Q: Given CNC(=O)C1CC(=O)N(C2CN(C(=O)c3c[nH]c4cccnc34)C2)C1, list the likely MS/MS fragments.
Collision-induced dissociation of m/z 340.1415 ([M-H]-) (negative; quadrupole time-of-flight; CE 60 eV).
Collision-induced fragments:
84.045	100	C4H6NO-
112.040	95	C5H6NO2-
115.030	9	C7H3N2-
116.037	18
117.047	34	C7H5N2-
142.041	91	C8H4N3-
145.041	32	C8H5N2O-
172.054	12	C9H6N3O-
Collision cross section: 177.0
